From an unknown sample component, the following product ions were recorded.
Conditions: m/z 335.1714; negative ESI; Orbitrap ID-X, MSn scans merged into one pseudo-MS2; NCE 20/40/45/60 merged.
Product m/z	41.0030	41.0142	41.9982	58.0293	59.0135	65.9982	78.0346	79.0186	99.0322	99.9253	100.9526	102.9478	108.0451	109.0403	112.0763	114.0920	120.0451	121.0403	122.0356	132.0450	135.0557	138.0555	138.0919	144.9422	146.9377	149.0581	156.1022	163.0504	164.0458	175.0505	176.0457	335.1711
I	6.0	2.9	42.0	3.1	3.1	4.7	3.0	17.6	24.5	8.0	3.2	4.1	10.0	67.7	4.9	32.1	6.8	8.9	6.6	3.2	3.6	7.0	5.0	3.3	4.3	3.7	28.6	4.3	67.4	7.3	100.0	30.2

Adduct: [M-H]-
Neutral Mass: 336.1798
Precursor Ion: C16H23N4O4-
Fragments: 176.0457 C8H6N3O2-; 164.0458 C7H6N3O2-; 41.9982 CNO-
Formula: C16H24N4O4
Smiles: CCC(C)C(CO)NC(=O)CCc1c(C)[nH]c2cc(=O)[nH]n2c1=O
